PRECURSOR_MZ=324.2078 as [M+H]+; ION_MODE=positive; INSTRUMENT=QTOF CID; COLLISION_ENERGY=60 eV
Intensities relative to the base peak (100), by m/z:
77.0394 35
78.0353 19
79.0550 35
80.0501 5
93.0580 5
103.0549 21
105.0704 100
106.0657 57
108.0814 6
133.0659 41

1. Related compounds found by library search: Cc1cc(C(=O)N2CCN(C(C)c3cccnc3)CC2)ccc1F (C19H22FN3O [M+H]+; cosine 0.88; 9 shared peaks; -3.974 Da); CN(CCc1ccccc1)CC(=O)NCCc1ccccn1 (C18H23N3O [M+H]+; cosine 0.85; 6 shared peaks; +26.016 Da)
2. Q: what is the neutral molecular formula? C20H25N3O
3. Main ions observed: 133.0659 C9H9O+; 108.0814 C7H10N+; 106.0657 C7H8N+; 105.0704 C8H9+; 103.0549 C8H7+; 79.0550 C6H7+; 78.0353 C5H4N+; 77.0394 C6H5+
4. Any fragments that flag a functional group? 77.0394 = phenyl
5. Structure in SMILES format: Cc1ccc(C(=O)N2CCN(C(C)c3cccnc3)CC2)cc1C
